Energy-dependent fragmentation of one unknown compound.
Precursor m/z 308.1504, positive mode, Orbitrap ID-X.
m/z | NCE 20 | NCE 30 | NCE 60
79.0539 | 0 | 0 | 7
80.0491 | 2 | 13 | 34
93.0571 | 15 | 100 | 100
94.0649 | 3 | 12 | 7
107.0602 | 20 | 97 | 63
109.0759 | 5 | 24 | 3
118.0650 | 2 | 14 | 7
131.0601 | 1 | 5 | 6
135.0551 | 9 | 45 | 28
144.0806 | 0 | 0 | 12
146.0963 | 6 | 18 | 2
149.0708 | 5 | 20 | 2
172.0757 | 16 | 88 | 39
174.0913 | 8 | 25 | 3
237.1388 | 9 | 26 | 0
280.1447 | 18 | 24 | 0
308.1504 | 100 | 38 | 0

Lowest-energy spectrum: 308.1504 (C17H18N5O+) on top. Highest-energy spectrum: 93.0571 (C6H7N+) on top.
Q: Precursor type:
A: [M+H]+
Q: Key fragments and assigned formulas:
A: 135.0551 C7H7N2O+; 109.0759 C6H9N2+; 107.0602 C6H7N2+; 94.0649 C6H8N+; 93.0571 C6H7N+; 80.0491 C5H6N+
Q: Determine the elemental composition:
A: C17H17N5O
Q: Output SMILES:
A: CCc1ccc(-n2cc(C(=O)NCc3ccncc3)nn2)cc1
